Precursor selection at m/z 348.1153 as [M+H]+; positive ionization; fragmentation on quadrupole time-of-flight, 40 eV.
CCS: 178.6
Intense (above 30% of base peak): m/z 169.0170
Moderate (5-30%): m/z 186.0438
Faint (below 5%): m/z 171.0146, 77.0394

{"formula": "C14H22ClN3O3S", "name": "4-chloro-3-cyclopropyl-N-(2-ethyl-2-methanesulfonylbutyl)-1H-pyrazole-5-carboxamide", "smiles": "CCC(CC)(CNC(=O)c1[nH]nc(C2CC2)c1Cl)S(C)(=O)=O"}
